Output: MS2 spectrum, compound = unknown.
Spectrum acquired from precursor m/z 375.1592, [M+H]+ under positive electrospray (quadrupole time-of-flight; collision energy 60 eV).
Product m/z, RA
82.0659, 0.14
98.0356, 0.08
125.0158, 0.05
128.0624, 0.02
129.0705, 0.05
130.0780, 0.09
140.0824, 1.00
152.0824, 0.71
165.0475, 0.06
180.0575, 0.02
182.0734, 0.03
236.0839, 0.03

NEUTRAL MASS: 374.1510
PRECURSOR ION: C19H24ClN4O2+
FRAGMENTS: 165.0475 C10H10Cl+; 152.0824 C7H10N3O+; 140.0824 C6H10N3O+; 130.0780 C10H10+; 129.0705 C10H9+; 125.0158 C7H6Cl+; 98.0356 C3H4N3O+; 82.0659 C5H8N+
DIAGNOSTIC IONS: 125.0158 = chlorobenzyl
FORMULA: C19H23ClN4O2
RDBE: 10
GROUPS: amide, benzene ring, pyrrolidine, aryl chloride
SMILES: O=C(CCn1nc2n(c1=O)CCCC2)N1CCC(c2ccc(Cl)cc2)C1
